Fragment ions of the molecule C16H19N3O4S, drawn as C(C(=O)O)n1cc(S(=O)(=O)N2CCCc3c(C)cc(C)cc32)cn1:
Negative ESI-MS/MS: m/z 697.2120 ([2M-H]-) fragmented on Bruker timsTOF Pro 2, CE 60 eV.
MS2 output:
117.996	11
142.992	70
145.007	100
160.113	8
213.140	30
